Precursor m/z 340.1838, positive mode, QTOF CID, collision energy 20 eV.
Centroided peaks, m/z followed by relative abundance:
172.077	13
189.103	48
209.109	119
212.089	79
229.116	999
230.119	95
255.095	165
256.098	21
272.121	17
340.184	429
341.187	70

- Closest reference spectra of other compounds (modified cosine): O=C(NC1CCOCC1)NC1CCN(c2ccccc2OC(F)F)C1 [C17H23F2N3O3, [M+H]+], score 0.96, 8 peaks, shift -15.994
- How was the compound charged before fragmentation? [M+H]+
- How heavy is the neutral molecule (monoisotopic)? 339.1758
- From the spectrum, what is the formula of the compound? C17H23F2N3O2
- Annotated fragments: 255.095 C12H13F2N2O2+, 229.116 C11H15F2N2O+, 212.089 C11H12F2NO+
- Which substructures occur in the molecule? aniline nitrogen; urea; benzene ring; pyrrolidine
- Identify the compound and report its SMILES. CC1(NC(=O)NC2CCN(c3ccccc3OC(F)F)C2)CCC1
